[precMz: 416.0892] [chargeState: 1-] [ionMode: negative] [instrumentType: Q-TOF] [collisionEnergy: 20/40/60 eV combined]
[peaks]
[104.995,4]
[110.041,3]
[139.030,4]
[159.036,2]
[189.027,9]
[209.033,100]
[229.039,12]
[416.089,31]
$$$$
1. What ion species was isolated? [M-H]-
2. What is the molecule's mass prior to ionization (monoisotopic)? 417.0961
3. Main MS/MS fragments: 229.039 C10H5F4N2-, 209.033 C10H4F3N2-, 189.027 C10H3F2N2-, 139.030 C9H3N2-
4. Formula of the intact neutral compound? C18H11F4N7O
5. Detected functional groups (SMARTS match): amide; benzene ring; pyridine; pyrazole; trifluoromethyl; aryl fluoride
6. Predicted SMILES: O=C(Nc1ccc(-n2nccn2)nc1)c1cnn(-c2ccccc2F)c1C(F)(F)F
